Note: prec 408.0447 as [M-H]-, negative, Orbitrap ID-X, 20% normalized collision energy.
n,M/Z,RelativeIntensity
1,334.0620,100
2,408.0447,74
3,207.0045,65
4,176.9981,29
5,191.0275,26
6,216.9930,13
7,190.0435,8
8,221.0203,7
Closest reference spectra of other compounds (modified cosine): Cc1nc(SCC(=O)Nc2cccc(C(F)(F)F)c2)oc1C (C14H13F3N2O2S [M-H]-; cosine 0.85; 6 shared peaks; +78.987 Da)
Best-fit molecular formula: C18H14F3N3OS2
Rings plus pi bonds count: 12
Predicted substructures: amide; thioether; benzene ring; thiophene; pyrimidine; trifluoromethyl
Deduced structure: O=C(CSc1ncnc2sc3c(c12)CCC3)Nc1cccc(C(F)(F)F)c1
